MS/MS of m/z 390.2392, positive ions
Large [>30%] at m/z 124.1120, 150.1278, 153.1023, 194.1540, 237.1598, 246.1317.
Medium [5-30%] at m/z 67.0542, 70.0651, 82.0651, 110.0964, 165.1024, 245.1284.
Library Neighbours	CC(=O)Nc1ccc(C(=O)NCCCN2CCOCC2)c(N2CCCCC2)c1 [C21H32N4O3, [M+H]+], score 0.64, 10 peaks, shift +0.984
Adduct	[M+H]+
Formula	C21H31N3O4
Fragments	237.1598 C13H21N2O2+, 194.1540 C12H20NO+, 153.1023 C8H13N2O+
Rdbe	8
Smiles	C1CC2CC(NC(=O)Nc3cccc(OC)c3OC)CC1N2C1CCOCC1
Instrument	Orbitrap ID-X, MSn scans merged into one pseudo-MS2
Collision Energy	NCE 20/30/40/45/60 merged
